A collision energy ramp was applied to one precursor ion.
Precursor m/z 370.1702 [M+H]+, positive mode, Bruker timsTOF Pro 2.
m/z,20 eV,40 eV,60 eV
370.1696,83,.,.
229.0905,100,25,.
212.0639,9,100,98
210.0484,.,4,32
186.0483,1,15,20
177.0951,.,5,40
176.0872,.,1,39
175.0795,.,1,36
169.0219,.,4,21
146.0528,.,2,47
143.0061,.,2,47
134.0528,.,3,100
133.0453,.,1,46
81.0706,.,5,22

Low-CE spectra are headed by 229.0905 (C11H15ClFN2+); high-CE spectra are headed by 134.0528 (C9H7F+).
Provide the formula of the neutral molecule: C18H25ClFN3O2
Structure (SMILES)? CN1CCC(NC(=O)NCC2CCC(O)C2)C1c1ccc(Cl)c(F)c1
What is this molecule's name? 3-[2-(4-chloro-3-fluorophenyl)-1-methylpyrrolidin-3-yl]-1-[(3-hydroxycyclopentyl)methyl]urea
